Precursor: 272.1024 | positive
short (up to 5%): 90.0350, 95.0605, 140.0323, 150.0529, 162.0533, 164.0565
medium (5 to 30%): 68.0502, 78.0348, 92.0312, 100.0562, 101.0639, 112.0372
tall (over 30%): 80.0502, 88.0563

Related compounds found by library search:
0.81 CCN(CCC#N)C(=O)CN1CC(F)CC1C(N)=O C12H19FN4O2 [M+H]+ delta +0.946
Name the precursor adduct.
[M+H]+
Exact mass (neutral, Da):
271.0944
Which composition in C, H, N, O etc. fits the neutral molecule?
C9H13F4N3O2
What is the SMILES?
C1C(F)CC(C(N)=O)N1CC(=O)NCC(F)(F)F
Q: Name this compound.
(2S,4R)-4-fluoro-1-{[(2,2,2-trifluoroethyl)carbamoyl]methyl}pyrrolidine-2-carboxamide
Instrument:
Bruker timsTOF Pro 2
Collision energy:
60 eV
CCS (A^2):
155.7
